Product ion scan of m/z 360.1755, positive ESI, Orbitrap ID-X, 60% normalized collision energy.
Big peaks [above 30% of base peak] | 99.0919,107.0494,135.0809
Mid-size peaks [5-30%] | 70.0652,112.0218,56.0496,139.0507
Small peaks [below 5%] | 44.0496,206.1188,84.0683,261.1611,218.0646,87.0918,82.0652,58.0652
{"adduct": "[M+H]+", "formula": "C19H25N3O2S", "rdbe": "9", "smiles": "O=C(Cc1ccc(OCC)cc1)N1CCN(Cc2nc(C)cs2)CC1"}
